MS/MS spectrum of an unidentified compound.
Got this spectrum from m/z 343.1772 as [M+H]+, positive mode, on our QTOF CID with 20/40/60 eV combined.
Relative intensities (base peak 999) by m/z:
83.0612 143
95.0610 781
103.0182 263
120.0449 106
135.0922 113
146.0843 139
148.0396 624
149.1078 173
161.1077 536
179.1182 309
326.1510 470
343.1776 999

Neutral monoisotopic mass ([M+H]+): 343.1772 - 1.0073 = 342.1699 Da
Within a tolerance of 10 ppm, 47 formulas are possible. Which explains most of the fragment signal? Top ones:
C15H23FN4O4 -1.2 ppm, 83%
C18H22N4O3 +2.1 ppm, 96%
C12H23N8O2P +5.2 ppm, 96%
Rather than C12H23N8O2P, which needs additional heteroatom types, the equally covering C18H22N4O3 is selected (+2.1 ppm, RDBE 10).
Peak-by-peak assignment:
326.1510 C18H20N3O3+, loss of ammonia (H3N)
179.1182 C10H15N2O+, loss of C8H8N2O2
161.1077 C10H13N2+, loss of C8H10N2O3
149.1078 C9H13N2+, loss of C9H10N2O3
148.0396 C8H6NO2+, loss of C10H17N3O
146.0843 C9H10N2+, loss of C9H13N2O3
103.0182 C7H3O+, loss of C11H20N4O2
95.0610 C5H7N2+, loss of C13H16N2O3
83.0612 C4H7N2+, loss of C14H16N2O3
The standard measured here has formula C18H22N4O3 and structure Cn1cc(C(NC(=O)c2ccc(C(N)=O)cc2)C2(CO)CCC2)cn1.
